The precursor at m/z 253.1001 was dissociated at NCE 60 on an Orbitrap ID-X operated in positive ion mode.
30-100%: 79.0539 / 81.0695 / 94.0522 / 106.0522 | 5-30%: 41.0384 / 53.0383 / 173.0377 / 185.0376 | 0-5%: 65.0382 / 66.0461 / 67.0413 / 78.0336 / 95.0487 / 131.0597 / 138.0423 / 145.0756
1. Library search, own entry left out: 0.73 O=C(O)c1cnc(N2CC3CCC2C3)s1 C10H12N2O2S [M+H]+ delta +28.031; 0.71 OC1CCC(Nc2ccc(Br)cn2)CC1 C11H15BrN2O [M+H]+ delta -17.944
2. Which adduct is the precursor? [M+H-H2O]+
3. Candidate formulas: C10H20FO5P (+0.6 ppm), C12H18N2O3S (-1.6 ppm), C10H12F2N6O (-2.5 ppm), C12H15F5O (-3.4 ppm); 14 CHNOPSFCl formulas within 5 ppm
4. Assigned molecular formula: C12H18N2O3S
5. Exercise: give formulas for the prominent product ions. 94.0522 C5H6N2+; 81.0695 C6H9+; 79.0539 C6H7+
6. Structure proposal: CS(=O)(=O)c1ccc(NCC2(O)CCCC2)nc1
